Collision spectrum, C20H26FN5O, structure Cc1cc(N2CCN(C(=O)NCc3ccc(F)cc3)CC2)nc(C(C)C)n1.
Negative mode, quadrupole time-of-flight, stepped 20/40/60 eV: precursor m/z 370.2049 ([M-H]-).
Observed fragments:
135.093; 165 "C8H11N2-"
150.107; 103
162.104; 109
164.120; 117 "C9H14N3-"
219.078; 73
219.161; 1000 "C12H19N4-"
370.206; 323 "C20H25FN5O-"
